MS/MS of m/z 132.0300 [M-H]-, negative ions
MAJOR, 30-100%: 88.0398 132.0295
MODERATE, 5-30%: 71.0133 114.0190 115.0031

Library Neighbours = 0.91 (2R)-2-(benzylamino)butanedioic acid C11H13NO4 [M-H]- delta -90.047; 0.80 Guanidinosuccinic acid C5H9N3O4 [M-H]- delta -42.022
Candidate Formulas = C4H7NO4 (-1.7 ppm)
Formula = C4H7NO4
Neutral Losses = H3N (ammonia) to 115.0031; H2O (water) to 114.0190; CO2 (carbon dioxide) to 88.0398
Class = Carboxylic acids and derivatives / Amino acids, peptides, and analogues
Np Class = Amino acids and Peptides; Small peptides
Smiles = NC(CC(=O)O)C(=O)O
Name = L-aspartic acid
Instrument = Orbitrap ID-X
Collision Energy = NCE 20%
